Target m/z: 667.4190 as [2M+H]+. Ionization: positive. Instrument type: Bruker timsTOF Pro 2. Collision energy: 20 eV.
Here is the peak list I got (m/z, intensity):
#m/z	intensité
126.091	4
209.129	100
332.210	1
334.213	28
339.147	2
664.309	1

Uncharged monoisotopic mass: 333.2052. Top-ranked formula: C18H27N3O3. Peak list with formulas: 334.213 C18H28N3O3+, 209.129 C11H17N2O2+, 126.091 C7H12NO+. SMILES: COC1CCN(C(=O)c2ccc(C3CCCCN3C(C)=O)n2C)C1.
